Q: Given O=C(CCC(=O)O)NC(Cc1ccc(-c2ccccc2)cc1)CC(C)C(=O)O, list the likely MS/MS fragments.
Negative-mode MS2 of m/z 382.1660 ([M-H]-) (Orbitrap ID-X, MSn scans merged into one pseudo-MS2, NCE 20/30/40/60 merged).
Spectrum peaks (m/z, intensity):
[41.9983, 53]
[55.0187, 7]
[72.0451, 2]
[98.0246, 100]
[99.0086, 12]
[114.0560, 8]
[116.0352, 3]
[167.0864, 41]
[265.1225, 12]
[282.1488, 18]
[364.1538, 3]
[382.1642, 13]
